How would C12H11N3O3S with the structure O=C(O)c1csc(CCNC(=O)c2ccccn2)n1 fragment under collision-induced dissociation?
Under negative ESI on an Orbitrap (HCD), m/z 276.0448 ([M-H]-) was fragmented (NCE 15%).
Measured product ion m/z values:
276.0450	13	C12H10N3O3S-
232.0552	100	C11H10N3OS-
204.0601	25	C10H10N3S-
145.0406	32
